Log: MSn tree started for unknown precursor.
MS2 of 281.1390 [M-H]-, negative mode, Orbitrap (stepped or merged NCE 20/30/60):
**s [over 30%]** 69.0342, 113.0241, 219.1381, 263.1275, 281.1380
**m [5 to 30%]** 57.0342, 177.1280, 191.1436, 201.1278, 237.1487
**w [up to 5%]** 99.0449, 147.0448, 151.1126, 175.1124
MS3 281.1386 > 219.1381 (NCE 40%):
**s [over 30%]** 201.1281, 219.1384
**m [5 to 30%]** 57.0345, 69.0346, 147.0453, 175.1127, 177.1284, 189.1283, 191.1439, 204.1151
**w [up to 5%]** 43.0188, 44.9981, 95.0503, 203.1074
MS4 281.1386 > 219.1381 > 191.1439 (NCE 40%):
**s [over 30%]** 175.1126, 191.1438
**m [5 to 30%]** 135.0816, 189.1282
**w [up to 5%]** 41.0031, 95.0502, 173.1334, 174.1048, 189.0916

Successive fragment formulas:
C15H21O5- -(CH2O3)-> C14H19O2- -(CO)-> C13H19O-
Formula	C15H22O5
Name	Lactarolide a
Smiles	CC1(C)CC2C(O)C3=C(CC(C)(O)C2C1)C(=O)OC3O
